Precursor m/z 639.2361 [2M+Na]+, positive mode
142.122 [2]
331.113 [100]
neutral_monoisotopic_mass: 308.1228
Proposed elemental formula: C12H24N2O3S2
Top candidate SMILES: CCC(CC)C(=O)NCCS(=O)(=O)N1CCSCC1
Which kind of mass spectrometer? Bruker timsTOF Pro 2
Collision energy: 60 eV
CCS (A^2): 243.3
